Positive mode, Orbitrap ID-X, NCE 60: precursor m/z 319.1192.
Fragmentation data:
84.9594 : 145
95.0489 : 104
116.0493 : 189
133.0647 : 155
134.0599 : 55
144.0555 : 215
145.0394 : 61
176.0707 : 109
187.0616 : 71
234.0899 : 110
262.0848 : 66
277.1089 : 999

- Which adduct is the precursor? [M+H]+
- Monoisotopic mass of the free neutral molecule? 318.1117
- Which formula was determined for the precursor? C18H15N4O2+
- Peak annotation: 277.1089 C16H13N4O+, 95.0489 C6H7O+
- What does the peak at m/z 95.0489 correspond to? C6H7O+
- Determine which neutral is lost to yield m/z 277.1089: C2H2O
- Formula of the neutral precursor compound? C18H14N4O2
- RDB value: 14
- What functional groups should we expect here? methoxy; benzene ring; pyrimidine
- Resolved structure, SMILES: COc1cccc(-c2cc(=O)n3[nH]c(-c4ccccc4)nc3n2)c1
